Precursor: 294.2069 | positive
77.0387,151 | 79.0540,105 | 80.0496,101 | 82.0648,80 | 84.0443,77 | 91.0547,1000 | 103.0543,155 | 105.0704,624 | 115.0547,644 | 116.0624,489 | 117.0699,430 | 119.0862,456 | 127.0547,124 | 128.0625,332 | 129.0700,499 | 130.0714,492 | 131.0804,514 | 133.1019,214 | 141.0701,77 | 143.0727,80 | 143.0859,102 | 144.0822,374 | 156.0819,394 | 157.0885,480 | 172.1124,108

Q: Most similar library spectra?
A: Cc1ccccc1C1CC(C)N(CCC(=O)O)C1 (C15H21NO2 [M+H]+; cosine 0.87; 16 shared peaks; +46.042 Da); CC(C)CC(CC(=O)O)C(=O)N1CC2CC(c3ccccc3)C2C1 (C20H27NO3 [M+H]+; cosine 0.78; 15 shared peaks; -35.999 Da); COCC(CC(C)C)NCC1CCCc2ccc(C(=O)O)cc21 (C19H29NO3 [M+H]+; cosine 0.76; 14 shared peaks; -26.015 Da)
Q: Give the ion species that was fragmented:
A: [M+H]+
Q: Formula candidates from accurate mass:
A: C17H27NO3 (+1.8 ppm), C11H28N5O2P (+5.3 ppm), C15H24FN5 (-6.7 ppm); 9 CHNOPSFCl formulas within 10 ppm
Q: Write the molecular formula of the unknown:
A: C17H27NO3
Q: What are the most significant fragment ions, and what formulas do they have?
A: 129.0700 C10H9+, 116.0624 C9H8+, 115.0547 C9H7+, 105.0704 C8H9+, 91.0547 C7H7+
Q: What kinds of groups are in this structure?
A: methoxy, tertiary amine, benzene ring, morpholine
Q: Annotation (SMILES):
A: COC(CN1CC(c2cc(C)ccc2C)OCC1C)OC
Q: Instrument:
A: Bruker timsTOF Pro 2
Q: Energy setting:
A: 60 eV
Q: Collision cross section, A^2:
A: 172.7
